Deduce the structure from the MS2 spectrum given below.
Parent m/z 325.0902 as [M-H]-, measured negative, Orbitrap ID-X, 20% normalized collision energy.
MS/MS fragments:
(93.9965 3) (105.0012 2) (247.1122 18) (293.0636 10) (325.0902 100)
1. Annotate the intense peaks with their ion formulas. 293.0636 C10H17N2O4S2-, 247.1122 C10H19N2O3S-
2. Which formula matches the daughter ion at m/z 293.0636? C10H17N2O4S2-
3. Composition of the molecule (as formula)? C11H22N2O5S2
4. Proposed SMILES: COC1(CNS(=O)(=O)C2CC2)CCN(S(C)(=O)=O)CC1
